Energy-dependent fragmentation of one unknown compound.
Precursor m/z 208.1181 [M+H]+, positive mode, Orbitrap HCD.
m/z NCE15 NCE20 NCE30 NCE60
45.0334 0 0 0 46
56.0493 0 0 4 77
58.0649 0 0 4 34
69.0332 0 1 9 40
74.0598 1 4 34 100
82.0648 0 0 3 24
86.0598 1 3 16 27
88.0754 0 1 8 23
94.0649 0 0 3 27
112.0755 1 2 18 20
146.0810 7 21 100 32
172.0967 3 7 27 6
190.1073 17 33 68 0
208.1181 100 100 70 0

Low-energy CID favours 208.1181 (C8H18NO5+), whereas high-energy CID favours 74.0598 (C3H8NO+).
1. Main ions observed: 190.1073 C8H16NO4+; 172.0967 C8H14NO3+; 146.0810 C6H12NO3+; 112.0755 C6H10NO+; 94.0649 C6H8N+; 88.0754 C4H10NO+; 86.0598 C4H8NO+; 82.0648 C5H8N+
2. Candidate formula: C8H17NO5
3. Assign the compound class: Organoheterocyclic compounds / Piperidines
4. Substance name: Miglitol
5. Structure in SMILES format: OCCN1CC(O)C(O)C(O)C1CO
6. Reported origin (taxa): Hintonia latiflora
